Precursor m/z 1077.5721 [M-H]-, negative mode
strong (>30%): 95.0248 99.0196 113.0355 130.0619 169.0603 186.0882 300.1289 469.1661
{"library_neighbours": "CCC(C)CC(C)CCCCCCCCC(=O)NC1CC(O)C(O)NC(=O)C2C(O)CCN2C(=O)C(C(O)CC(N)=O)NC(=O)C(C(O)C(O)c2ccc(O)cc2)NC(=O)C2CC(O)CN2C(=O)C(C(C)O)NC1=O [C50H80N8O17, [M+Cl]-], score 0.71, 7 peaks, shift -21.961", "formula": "C51H82N8O17", "class": "Organic acids and derivatives > Carboxylic acids and derivatives > Amino acids, peptides, and analogues", "np_class": "Amino acids and Peptides; Oligopeptides", "smiles": "CC1CN2C(=O)C(C(O)CC(N)=O)NC(=O)C(C(O)C(O)c3ccc(O)cc3)NC(=O)C3CC(O)CN3C(=O)C(C(C)O)NC(=O)C(NC(=O)CCCCCCCCC(C)CC(C)CC)CC(O)C(O)NC(=O)C2C1O", "name": "Pneumocandin A0", "reported_from": "Glarea lozoyensis", "instrument": "Orbitrap ID-X", "collision_energy": "NCE 15/20/60 merged"}
